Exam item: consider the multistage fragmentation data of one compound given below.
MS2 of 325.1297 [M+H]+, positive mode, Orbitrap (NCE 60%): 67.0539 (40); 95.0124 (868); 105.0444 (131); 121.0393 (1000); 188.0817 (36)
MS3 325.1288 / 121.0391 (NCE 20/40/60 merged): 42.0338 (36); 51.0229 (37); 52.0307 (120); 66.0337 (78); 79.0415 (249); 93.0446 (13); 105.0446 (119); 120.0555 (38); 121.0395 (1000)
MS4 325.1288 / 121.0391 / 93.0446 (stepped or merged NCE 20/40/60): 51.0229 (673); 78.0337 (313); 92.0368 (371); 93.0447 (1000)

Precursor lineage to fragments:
C17H17N4O3+, minus C11H12N2O2 gives C6H5N2O+, minus CO gives C5H5N2+
What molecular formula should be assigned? C17H16N4O3. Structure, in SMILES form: O=C(c1ccco1)N1CCCC(c2nc(-c3ccncc3)no2)C1.
